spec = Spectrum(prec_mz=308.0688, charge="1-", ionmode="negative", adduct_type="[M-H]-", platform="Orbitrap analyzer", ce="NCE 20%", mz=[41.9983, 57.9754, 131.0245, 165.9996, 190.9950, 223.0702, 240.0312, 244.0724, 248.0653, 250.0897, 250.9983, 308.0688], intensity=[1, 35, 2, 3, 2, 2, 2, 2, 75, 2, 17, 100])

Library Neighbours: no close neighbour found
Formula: C11H14F3N3O2S
Fragments: 250.9983 C7H4F3N3O2S-; 248.0653 C9H9F3N3O2-; 57.9754 CNS-
Smiles: N12CCSC1=NC(NC(=O)C(C)(C)C)(C(F)(F)F)C2=O
